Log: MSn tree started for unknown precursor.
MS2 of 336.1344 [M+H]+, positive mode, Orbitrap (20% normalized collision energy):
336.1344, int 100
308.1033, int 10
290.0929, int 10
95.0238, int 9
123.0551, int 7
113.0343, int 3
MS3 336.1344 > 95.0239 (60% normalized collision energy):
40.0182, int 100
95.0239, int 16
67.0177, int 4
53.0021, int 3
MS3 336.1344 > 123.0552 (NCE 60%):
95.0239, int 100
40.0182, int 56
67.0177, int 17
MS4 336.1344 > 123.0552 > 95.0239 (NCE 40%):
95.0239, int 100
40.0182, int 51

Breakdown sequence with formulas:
C19H18N3O3+ -(C15H15NO2)-> C4H3N2O+
C19H18N3O3+ -(C13H11NO2)-> C6H7N2O+ -(C2H4)-> C4H3N2O+
1. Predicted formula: C19H17N3O3
2. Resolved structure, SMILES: CCn1nccc1C(=O)Nc1cc2oc3ccccc3c2cc1OC
